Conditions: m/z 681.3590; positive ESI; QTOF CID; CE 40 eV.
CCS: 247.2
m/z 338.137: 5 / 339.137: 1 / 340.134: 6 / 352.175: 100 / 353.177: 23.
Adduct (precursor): [2M+Na]+. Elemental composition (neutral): C17H23N5O2. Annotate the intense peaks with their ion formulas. 352.175 C17H23N5NaO2+.
